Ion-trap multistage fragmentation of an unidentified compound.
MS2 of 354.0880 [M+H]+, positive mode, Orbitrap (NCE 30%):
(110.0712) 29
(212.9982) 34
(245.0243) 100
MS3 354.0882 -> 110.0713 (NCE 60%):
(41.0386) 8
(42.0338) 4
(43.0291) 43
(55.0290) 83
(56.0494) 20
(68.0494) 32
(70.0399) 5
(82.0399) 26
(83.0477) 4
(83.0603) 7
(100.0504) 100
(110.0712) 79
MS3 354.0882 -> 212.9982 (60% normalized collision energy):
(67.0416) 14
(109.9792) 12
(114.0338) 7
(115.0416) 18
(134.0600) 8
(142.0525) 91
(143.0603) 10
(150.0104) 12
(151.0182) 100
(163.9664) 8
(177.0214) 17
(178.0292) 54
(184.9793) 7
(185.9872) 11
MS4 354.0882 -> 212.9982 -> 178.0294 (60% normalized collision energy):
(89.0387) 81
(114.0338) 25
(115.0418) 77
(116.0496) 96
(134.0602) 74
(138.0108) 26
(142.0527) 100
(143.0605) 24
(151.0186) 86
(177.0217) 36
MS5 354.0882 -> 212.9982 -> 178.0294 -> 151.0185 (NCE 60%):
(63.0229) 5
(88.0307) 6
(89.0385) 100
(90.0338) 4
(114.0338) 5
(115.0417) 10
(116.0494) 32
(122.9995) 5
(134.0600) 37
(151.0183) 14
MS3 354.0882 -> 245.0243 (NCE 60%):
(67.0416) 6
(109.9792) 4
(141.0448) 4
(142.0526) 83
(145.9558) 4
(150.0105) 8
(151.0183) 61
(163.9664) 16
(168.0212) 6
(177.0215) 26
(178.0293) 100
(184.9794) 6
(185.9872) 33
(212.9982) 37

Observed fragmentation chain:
C15H18Cl2N5O+ -(C10H10Cl2N2O)-> C5H8N3+
C15H18Cl2N5O+ -(C6H11N3O)-> C9H7Cl2N2+ -(Cl)-> C9H7ClN2+ -(CHN)-> C8H6ClN+
C15H18Cl2N5O+ -(C5H7N3)-> C10H11Cl2N2O+
Formula	C15H17Cl2N5O
Name	3,5-dichloro-2-[(2S,4R)-4-methoxy-2-{5H,6H,7H-pyrrolo[2,1-c][1,2,4]triazol-3-yl}pyrrolidin-1-yl]pyridine
Smiles	COC1CC(c2nnc3n2CCC3)N(c2ncc(Cl)cc2Cl)C1
